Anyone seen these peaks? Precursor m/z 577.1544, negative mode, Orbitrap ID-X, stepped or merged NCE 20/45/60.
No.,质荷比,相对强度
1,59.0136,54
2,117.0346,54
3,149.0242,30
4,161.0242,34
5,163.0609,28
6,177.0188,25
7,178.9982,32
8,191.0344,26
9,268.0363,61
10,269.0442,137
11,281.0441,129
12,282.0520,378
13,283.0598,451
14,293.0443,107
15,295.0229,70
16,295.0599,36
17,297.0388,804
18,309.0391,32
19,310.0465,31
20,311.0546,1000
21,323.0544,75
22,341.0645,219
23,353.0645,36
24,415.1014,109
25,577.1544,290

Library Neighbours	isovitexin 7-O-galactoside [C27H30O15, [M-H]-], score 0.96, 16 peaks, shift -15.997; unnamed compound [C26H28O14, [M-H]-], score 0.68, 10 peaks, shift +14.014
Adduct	[M-H]-
Formula	C27H30O14
Precursor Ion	C27H29O14-
Fragments	415.1014 C21H19O9-, 341.0645 C18H13O7-, 311.0546 C17H11O6-, 297.0388 C16H9O6-, 283.0598 C16H11O5-, 282.0520 C16H10O5-, 281.0441 C16H9O5-, 269.0442 C15H9O5-
Groups	phenol, alcohol, glycoside, benzene ring
Smiles	CC1OC(Oc2cc(O)c3c(=O)cc(-c4ccc(O)cc4)oc3c2C2OC(CO)C(O)C(O)C2O)C(O)C(O)C1O
